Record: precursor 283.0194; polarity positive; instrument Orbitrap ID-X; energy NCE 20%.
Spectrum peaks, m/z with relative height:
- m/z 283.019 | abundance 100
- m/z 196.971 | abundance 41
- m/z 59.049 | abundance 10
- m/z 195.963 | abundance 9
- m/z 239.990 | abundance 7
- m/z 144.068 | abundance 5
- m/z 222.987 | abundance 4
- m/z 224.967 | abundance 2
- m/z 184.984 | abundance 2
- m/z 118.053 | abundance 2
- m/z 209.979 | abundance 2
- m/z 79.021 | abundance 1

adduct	[M+H]+
neutral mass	282.0116
fragments	59.049 C3H7O+
formula	C10H11BrN4O
smiles	COCCn1cc(-c2cncc(Br)c2)nn1
